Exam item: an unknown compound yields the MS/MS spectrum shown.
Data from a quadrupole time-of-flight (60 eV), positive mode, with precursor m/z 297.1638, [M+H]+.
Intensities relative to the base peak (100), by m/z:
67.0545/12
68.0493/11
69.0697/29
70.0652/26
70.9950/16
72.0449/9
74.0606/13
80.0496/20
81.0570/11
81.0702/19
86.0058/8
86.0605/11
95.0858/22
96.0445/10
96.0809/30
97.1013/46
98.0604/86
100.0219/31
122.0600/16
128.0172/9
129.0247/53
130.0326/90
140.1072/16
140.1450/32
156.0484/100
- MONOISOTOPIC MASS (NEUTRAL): 296.1558
- Which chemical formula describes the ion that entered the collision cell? C15H25N2O2S+
- Interpreted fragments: 156.0484 C7H10NOS+, 140.1450 C9H18N+, 130.0326 C5H8NOS+, 129.0247 C5H7NOS+, 100.0219 C4H6NS+, 98.0604 C5H8NO+, 97.1013 C7H13+, 96.0809 C6H10N+
- What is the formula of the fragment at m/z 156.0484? C7H10NOS+
- Identify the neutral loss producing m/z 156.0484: C8H15NO
- What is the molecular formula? C15H24N2O2S
- DBE: 5
- Which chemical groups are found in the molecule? amide, thioether
- Give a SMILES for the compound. Cc1nc(SC(C)C(=O)NCC2CCCCC2)oc1C
